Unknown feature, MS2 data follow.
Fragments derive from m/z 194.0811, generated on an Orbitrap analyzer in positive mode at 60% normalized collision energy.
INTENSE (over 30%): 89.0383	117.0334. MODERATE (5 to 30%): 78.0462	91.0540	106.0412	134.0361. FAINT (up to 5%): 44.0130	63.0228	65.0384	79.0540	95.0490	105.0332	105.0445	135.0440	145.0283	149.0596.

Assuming [M+H]+, what neutral mass results? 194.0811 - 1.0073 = 193.0738 Da.
Got 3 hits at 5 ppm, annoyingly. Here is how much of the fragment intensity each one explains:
C10H11NO3 -0.4 ppm, 98%
C8H13F2NS +0.8 ppm, 10%
C5H12ClN5O +4.1 ppm, 2%
m/z 117.0334 unexplained by C8H13F2NS; explained by C10H11NO3 as C8H5O+.
Best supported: C10H11NO3, mass error -0.4 ppm, RDBE 6.
Interpreting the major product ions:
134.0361 C8H6O2+, loss of C2H6NO
117.0334 C8H5O+, loss of C2H7NO2
106.0412 C7H6O+, loss of C3H6NO2
91.0540 C7H7+, loss of C3H5NO3; benzyl/tropylium
89.0383 C7H5+, loss of C3H7NO3
78.0462 C6H6+, loss of C4H6NO3
44.0130 CH2NO+, loss of C9H10O2
Assign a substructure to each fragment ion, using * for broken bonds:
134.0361 *C=Cc1ccc(O)c(O*)c1
117.0334 *C=Cc1ccc(O)c(*)c1
106.0412 *c1ccc(*)c(OC)c1
What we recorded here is Ferulamide, with formula C10H11NO3 and SMILES COc1cc(C=CC(N)=O)ccc1O.
Based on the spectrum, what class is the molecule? Phenylpropanoids and polyketides > Cinnamic acids and derivatives > Hydroxycinnamic acids and derivatives
